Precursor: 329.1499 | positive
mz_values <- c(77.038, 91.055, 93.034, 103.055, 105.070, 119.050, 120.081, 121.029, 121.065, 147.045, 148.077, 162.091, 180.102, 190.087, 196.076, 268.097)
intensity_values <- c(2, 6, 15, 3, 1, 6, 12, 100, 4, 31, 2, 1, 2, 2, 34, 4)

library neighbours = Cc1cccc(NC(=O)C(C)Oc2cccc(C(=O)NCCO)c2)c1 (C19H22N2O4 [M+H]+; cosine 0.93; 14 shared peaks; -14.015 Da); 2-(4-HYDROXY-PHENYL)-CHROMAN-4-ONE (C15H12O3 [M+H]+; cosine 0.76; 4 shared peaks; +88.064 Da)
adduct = [M+H]+
formula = C18H20N2O4
fragments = 196.076 C13H10NO+; 147.045 C9H7O2+; 121.029 C7H5O2+; 120.081 C8H10N+; 93.034 C6H5O+
smiles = CC(Oc1cccc(C(=O)NCCO)c1)C(=O)Nc1ccccc1
instrument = Bruker timsTOF Pro 2
collision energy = 40 eV
ccs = 176.4
